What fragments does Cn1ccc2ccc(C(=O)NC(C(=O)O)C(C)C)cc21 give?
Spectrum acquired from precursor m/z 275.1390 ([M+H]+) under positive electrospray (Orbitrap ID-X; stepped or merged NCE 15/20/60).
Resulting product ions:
158.0601; 100 / 148.0753; 10 /
130.0648; 32 / 128.0491; 2 /
106.0647; 2 / 103.0538; 10
